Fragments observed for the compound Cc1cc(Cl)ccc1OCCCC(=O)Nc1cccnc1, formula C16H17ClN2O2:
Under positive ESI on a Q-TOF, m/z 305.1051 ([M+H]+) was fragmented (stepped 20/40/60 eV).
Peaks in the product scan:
Ion m/z	Relative intensity	ion
67.042	0.04	C4H5N+
68.050	0.04	C4H6N+
78.034	0.12	C5H4N+
93.045	0.02	C5H5N2+
93.058	0.05
94.053	0.28	C5H6N2+
95.061	0.50	C5H7N2+
96.045	0.03
107.061	0.08	C6H7N2+
121.040	0.31	C6H5N2O+
135.056	1.00	C7H7N2O+
163.087	0.24	C9H11N2O+
305.106	0.98	C16H18ClN2O2+
